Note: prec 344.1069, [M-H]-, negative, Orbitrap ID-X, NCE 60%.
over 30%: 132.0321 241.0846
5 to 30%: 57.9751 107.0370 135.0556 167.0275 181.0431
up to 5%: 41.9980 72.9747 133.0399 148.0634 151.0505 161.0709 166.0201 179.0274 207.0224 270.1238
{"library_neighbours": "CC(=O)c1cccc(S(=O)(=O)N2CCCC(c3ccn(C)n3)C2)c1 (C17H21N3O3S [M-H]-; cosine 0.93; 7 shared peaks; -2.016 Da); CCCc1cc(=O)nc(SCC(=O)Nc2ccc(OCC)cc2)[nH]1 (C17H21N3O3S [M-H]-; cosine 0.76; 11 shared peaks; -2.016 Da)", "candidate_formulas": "C17H19N3O3S (-1.6 ppm), C19H20ClNO3 (+2.9 ppm), C10H16FN9O2S (+2.9 ppm), C17H17ClFN5 (-4.3 ppm); 37 CHNOPSFCl formulas within 5 ppm", "formula": "C17H19N3O3S", "precursor_ion": "C17H18N3O3S-", "groups": "amide, thioether, benzene ring, pyrimidine", "smiles": "CCOc1ccc(NC(=O)CSc2nc(=O)c3c([nH]2)CCC3)cc1"}
